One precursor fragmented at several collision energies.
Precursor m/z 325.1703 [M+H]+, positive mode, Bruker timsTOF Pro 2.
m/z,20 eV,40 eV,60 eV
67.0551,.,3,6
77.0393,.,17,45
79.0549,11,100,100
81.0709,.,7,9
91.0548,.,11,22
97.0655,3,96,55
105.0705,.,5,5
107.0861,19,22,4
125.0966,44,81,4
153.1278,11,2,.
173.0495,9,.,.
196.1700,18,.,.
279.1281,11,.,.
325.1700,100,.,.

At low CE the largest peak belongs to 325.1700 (C15H25N4O2S+); by high CE, 79.0549 (C6H7+) is largest.
1. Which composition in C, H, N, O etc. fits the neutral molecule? C15H24N4O2S
2. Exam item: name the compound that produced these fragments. 2-({3-ethoxyspiro[3.4]octan-1-yl}(methyl)amino)-N-(1,3,4-thiadiazol-2-yl)acetamide
3. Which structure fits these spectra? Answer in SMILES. O(CC)C1CC(N(C)CC(=O)Nc2nncs2)C12CCCC2
